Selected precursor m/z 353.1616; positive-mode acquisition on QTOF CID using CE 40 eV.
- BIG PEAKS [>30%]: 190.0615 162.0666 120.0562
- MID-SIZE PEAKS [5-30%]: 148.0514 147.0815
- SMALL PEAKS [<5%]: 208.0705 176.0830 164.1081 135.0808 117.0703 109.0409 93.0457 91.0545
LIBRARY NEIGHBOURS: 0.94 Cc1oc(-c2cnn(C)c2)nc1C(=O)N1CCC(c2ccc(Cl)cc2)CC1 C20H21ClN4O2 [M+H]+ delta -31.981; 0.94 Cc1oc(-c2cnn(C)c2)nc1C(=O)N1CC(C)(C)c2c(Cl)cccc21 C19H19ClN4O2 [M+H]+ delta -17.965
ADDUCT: [M+H]+
FORMULA: C19H20N4O3
SMILES: COc1cccc2c1CN(C(=O)c1nc(-c3cnn(C)c3)oc1C)CC2
NAME: 8-methoxy-2-[5-methyl-2-(1-methyl-1H-pyrazol-4-yl)-1,3-oxazole-4-carbonyl]-1,2,3,4-tetrahydroisoquinoline
